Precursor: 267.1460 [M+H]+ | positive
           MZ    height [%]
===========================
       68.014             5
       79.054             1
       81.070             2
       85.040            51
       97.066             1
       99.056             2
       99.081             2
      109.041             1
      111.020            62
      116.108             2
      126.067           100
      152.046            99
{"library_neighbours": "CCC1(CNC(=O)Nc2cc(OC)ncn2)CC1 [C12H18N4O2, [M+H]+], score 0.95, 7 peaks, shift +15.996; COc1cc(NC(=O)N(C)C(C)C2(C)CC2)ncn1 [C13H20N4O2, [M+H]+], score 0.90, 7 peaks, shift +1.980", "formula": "C12H18N4O3", "smiles": "COc1cc(NC(=O)NCC2(C)CCOC2)ncn1", "instrument": "Bruker timsTOF Pro 2", "collision_energy": "40 eV", "ccs": "158.9"}
